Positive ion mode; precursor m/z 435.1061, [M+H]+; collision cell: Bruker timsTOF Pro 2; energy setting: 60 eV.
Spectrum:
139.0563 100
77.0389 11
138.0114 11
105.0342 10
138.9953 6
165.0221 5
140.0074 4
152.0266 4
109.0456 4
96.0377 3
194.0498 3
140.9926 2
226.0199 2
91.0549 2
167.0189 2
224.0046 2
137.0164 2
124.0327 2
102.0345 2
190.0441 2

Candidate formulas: C20H20ClFN4O2S (+2.0 ppm), C12H25Cl2FN8S2 (-3.8 ppm), C16H18F3N4O5P (+4.9 ppm); 301 CHNOPSFCl formulas within 10 ppm
Which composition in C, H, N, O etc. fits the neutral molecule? C20H20ClFN4O2S
Annotate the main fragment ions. 139.0563 C8H8FO+, 109.0456 C7H6F+, 96.0377 C6H5F+, 77.0389 C6H5+
Annotated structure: COc1ccc(CN(C)C(=O)CSc2nnc(-c3ccccc3Cl)n2C)cc1F
